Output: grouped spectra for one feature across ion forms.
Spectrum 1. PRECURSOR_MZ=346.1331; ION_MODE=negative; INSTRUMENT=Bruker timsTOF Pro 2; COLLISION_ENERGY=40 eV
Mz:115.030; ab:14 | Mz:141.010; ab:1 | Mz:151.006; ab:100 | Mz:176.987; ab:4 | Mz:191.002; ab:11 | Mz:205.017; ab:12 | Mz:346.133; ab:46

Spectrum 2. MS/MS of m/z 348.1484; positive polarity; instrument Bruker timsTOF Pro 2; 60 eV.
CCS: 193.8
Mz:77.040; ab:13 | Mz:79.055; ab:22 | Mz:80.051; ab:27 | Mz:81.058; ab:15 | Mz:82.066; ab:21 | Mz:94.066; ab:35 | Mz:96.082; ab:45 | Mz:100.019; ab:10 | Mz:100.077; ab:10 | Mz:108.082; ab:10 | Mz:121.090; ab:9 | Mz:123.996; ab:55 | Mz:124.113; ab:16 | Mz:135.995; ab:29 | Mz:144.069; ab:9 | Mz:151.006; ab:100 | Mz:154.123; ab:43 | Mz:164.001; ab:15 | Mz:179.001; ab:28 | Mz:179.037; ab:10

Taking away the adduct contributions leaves 347.1404 from 346.1331 as [M-H]-; 347.1411 from 348.1484 as [M+H]+.
Write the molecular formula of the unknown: C18H22ClN3O2
Major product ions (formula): from the [M-H]- precursor, 205.017 C10H6ClN2O-, 191.002 C9H4ClN2O-, 176.987 C8H2ClN2O-, 151.006 C7H4ClN2-, 115.030 C7H3N2-
Structure, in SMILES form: CC1CN(CCC(=O)Nc2ccc(C#N)c(Cl)c2)CC(C2CC2)O1
